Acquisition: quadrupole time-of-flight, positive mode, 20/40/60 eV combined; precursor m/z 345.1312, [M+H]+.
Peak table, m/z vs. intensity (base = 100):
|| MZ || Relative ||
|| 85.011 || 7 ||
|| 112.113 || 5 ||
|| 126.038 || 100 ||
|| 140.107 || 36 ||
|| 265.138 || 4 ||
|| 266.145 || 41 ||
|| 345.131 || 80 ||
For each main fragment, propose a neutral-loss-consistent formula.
266.145 C14H22N2OS+, 140.107 C8H14NO+, 126.038 C6H8NS+
Determine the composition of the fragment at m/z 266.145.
C14H22N2OS+
Molecular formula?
C15H24N2O3S2
Substructures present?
amide; sulfone; thiazole; long alkyl chain
Structure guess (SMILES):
Cc1nc(CS(C)(=O)=O)sc1CC(=O)N1CCCCCCC1
Assigned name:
1-(azocan-1-yl)-2-[2-(methanesulfonylmethyl)-4-methyl-1,3-thiazol-5-yl]ethan-1-one
